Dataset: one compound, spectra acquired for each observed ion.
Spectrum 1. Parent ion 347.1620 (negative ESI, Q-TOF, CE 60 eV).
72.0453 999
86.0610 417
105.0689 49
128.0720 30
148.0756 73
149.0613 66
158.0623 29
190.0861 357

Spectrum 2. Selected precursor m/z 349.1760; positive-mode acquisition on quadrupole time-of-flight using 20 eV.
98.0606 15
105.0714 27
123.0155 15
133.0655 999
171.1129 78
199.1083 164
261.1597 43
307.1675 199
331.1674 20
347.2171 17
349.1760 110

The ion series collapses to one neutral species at 348.1693 from 347.1620 as [M-H]-, 348.1687 from 349.1760 as [M+H]+.
Formula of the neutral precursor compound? C18H24N2O5. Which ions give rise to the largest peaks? from the [M-H]- precursor, 190.0861 C11H12NO2-; 148.0756 C9H10NO-; 128.0720 C6H10NO2-; 86.0610 C4H8NO-; 72.0453 C3H6NO-. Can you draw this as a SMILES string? CCc1ccccc1C(=O)N1CCOC(CN(CC(=O)O)C(C)=O)C1.
